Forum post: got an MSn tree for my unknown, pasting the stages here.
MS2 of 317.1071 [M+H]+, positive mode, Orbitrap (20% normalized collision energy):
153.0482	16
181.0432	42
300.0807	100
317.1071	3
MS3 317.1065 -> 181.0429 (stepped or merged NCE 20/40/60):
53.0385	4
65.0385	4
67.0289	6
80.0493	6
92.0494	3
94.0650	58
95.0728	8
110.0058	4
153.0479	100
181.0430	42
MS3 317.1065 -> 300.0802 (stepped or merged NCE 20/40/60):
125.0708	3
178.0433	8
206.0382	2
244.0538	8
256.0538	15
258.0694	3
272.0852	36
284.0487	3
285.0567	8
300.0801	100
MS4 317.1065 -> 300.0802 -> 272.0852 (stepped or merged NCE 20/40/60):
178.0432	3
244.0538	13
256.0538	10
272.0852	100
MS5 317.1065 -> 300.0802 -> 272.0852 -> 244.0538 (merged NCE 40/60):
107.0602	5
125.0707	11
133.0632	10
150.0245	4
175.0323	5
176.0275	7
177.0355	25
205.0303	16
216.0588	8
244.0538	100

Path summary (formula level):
C15H17N4O2S+ -(C7H8N2O)-> C8H9N2OS+
C15H17N4O2S+ -(H3N)-> C15H14N3O2S+ -(CO)-> C14H14N3OS+ -(C2H4)-> C12H10N3OS+
Formula	C15H16N4O2S
Name	N-(3-cyano-4,5-dimethyl-2-furyl)-2-[(4,6-dimethyl-2-pyrimidinyl)sulfanyl]acetamide
Smiles	Cc1cc(C)nc(SCC(=O)Nc2oc(C)c(C)c2C#N)n1
